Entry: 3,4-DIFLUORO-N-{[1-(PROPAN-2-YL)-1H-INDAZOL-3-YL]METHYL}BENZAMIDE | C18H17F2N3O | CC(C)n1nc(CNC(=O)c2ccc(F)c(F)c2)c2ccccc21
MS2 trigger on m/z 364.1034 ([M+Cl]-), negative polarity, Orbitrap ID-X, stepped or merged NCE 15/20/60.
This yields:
strong (>30%): 326.0179 292.0305
medium (5-30%): 125.0349 41.9980 [CNO-]
